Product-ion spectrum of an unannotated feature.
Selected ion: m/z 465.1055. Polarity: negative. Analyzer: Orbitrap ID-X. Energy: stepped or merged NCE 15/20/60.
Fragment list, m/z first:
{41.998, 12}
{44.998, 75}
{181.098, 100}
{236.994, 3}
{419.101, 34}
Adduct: [M+HCOO]-
Formula: C21H22ClFN2O2S
Smiles: CC(=O)NC1CCC(NC(=O)c2c(F)cccc2Sc2ccc(Cl)cc2)CC1
